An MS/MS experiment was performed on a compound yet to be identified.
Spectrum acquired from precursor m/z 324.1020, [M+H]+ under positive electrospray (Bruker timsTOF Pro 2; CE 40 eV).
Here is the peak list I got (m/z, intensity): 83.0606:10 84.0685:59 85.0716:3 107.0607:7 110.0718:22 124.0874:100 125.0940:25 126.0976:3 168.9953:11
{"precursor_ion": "C14H18N3O4S+", "formula": "C14H17N3O4S", "rdbe": "8", "smiles": "COC(=O)c1cccc(S(=O)(=O)Nc2c(C)nn(C)c2C)c1"}
